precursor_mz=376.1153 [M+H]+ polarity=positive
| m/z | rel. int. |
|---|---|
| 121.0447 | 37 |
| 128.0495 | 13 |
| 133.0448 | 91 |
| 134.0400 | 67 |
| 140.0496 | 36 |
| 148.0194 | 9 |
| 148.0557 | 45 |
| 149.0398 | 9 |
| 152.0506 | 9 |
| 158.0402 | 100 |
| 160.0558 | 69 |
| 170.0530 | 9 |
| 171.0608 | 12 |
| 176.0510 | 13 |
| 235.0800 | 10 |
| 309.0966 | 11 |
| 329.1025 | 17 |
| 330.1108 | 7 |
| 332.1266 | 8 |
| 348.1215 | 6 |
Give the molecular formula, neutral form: C23H15F2NO2
Label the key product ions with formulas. 348.1215 C22H16F2NO+, 332.1266 C22H16F2N+, 330.1108 C22H14F2N+, 329.1025 C22H13F2N+, 176.0510 C10H7FNO+, 171.0608 C12H8F+, 170.0530 C12H7F+, 158.0402 C10H5FN+
Which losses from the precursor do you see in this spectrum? CO (carbon monoxide) to 348.1215, CO2 (carbon dioxide) to 332.1266, CH2O2 (formic acid (or H2O + CO)) to 330.1108
Into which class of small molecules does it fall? Organoheterocyclic compounds > Quinolines and derivatives > Phenylquinolines
Groups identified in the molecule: carboxylic acid; benzene ring; pyridine; aryl fluoride
What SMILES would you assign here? Cc1c(-c2ccc(-c3ccccc3F)cc2)nc2ccc(F)cc2c1C(=O)O
Q: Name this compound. Brequinar
Instrument: Orbitrap ID-X
Which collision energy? 75% (normalized)
